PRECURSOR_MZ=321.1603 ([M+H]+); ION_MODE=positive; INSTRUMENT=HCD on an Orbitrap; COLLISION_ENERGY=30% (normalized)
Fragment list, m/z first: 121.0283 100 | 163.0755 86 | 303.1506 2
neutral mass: 320.1525
precursor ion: C20H21N2O2+
fragments: 163.0755 C10H11O2+, 121.0283 C7H5O2+
formula: C20H20N2O2
rdbe: 12
class: Quinolines and derivatives
groups: amide, benzene ring, pyridine
smiles: Cc1ccc2cccc(NC(=O)c3ccc(OC(C)C)cc3)c2n1
